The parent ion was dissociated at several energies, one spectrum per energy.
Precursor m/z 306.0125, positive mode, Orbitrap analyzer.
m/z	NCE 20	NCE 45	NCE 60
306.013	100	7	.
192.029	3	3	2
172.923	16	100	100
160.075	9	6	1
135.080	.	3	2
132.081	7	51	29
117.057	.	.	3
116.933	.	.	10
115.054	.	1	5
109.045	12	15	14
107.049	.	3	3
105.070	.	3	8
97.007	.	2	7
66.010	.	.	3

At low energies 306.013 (C14H13BrNO2+) dominates the spectrum; 172.923 (C5H2BrO2+) does so at high energies.
Q: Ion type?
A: [M+H]+
Q: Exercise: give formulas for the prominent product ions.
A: 172.923 C5H2BrO2+, 132.081 C9H10N+
Q: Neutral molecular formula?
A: C14H12BrNO2
Q: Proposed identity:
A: 5-bromo-N-(2,3-dihydro-1H-inden-5-yl)-2-furamide
Q: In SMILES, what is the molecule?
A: O=C(Nc1ccc2c(c1)CCC2)c1ccc(Br)o1
